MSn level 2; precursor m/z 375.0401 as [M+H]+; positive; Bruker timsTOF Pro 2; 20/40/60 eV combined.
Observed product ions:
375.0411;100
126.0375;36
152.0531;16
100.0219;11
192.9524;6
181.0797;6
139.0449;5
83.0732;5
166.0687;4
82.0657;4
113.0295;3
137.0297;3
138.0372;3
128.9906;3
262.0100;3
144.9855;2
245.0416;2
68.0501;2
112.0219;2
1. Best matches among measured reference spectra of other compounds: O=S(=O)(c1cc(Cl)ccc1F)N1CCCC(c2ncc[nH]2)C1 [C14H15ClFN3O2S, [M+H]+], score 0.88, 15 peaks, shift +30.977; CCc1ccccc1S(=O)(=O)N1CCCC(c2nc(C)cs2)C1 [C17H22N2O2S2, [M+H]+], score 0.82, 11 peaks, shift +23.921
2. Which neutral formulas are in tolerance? C15H16ClFN2O2S2 (+0.7 ppm), C14H21Cl2FO2S2 (-4.2 ppm), C13H4F6N6O (-6.0 ppm); 200 CHNOPSFCl formulas within 10 ppm
3. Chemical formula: C15H16ClFN2O2S2
4. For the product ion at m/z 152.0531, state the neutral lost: C7H7ClFNO2S
5. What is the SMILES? n1c(C)csc1C1CCCN(S(=O)(=O)c2c(F)cccc2Cl)C1
